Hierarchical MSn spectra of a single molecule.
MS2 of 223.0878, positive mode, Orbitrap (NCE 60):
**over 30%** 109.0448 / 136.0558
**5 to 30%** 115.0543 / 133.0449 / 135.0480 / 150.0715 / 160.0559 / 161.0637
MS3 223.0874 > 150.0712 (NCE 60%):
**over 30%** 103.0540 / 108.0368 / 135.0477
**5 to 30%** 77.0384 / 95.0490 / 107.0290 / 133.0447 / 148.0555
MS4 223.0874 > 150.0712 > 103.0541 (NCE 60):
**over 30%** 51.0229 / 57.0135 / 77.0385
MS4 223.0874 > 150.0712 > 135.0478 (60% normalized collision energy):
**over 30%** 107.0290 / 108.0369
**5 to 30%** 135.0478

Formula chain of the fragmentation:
C11H12FN2O2+ -(C2H3NO2)-> C9H9FN+ -(CH2FN)-> C8H7+
C11H12FN2O2+ -(C2H3NO2)-> C9H9FN+ -(CH3)-> C8H6FN+
{"adduct": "[M+H]+", "formula": "C11H11FN2O2", "smiles": "NC(Cc1c[nH]c2cc(F)ccc12)C(=O)O", "name": "6-Fluoro-DL-tryptophan"}
